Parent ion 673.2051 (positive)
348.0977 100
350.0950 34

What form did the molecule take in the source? [2M+Na]+. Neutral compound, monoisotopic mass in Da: 325.1081. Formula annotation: C16H20ClNO4. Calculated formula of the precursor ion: C32H40Cl2N2NaO8+. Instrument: Bruker timsTOF Pro 2. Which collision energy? stepped 20/40/60 eV. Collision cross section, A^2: 266.3.
